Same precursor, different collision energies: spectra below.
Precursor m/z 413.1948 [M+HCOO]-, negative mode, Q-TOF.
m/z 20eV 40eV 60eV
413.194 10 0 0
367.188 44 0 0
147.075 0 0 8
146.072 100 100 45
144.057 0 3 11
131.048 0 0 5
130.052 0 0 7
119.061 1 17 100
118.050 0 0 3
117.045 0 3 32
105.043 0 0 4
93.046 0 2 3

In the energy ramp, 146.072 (C8H8N3-) starts as the base peak and 119.061 (C7H7N2-) ends as it.
Write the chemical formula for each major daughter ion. 367.188 C19H23N6O2-; 146.072 C8H8N3-; 144.057 C8H6N3-; 119.061 C7H7N2-; 117.045 C7H5N2-. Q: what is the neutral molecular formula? C19H24N6O2. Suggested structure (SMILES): C(C)(C)n1cc(C2OCCC2NC(=O)NCc2ccc3cncn3c2)cn1.
